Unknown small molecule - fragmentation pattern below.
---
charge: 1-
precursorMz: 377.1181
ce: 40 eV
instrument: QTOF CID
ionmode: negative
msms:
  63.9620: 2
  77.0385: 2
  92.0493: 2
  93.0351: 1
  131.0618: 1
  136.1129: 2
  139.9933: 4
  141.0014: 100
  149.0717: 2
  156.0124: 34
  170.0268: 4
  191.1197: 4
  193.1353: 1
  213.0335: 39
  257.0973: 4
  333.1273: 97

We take [M-H]-, so the intact neutral weighs 377.1181 + 1.0073 = 378.1254 Da.
132 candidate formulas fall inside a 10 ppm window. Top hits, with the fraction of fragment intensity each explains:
C17H28FO2PS2 +0.4 ppm, 81%
C11H22N8O3S2 -0.7 ppm, 96%
C18H22N2O5S +1.1 ppm, 94%
C16H24F2N2O2S2 +1.7 ppm, 95%
While C18H22N2O5S and C11H22N8O3S2 explain an equal share of the peaks, the assignment goes to C18H22N2O5S (+1.1 ppm, RDBE 9).
Major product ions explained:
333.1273 C17H21N2O3S-, loss of carbon dioxide (CO2)
257.0973 C11H17N2O3S-, loss of C7H4O2
213.0335 C8H9N2O3S-, loss of C10H12O2
191.1197 C11H15N2O-, loss of C7H6O4S
156.0124 C6H6NO2S-, loss of C12H15NO3
141.0014 C6H5O2S-, loss of C12H16N2O3
139.9933 C6H4O2S-, loss of C12H17N2O3
Portions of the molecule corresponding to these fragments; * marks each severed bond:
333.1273 *c1ccc(S(=O)(=O)NCC(=O)N2C3CCC2CC2(CC2)C3)cc1
257.0973 *S(=O)(=O)NCC(=O)N1C2CCC1CC1(CC1)C2
191.1197 *NCC(=O)N1C2CCC1CC1(CC1)C2
156.0124 *NS(=O)(=O)c1ccc(*)cc1
Confirmed: O=C(O)c1ccc(S(=O)(=O)NCC(=O)N2C3CCC2CC2(CC2)C3)cc1 (C18H22N2O5S).
